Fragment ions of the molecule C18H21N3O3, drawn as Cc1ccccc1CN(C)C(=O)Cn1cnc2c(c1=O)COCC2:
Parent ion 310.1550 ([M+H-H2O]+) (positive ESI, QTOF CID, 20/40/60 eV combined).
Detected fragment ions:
- > 30 %: 135.056 [C7H7N2O+], 148.113 [C10H14N+]
- 5–30 %: 80.050, 106.030 [C6H4NO+], 107.061 [C6H7N2+], 120.082 [C8H10N+], 163.051 [C8H7N2O2+], 310.155 [C18H20N3O2+]
